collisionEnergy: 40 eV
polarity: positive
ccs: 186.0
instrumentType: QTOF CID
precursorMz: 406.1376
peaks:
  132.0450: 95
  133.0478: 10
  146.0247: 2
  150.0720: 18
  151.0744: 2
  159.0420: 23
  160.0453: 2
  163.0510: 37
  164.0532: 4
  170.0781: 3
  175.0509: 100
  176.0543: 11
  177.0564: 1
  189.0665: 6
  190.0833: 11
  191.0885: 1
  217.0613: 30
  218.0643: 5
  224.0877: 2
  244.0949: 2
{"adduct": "[M+H]+", "formula": "C20H18F3N3O3", "smiles": "CN(Cc1ccccc1C(F)(F)F)C(=O)CCn1c(=O)[nH]c(=O)c2ccccc21"}
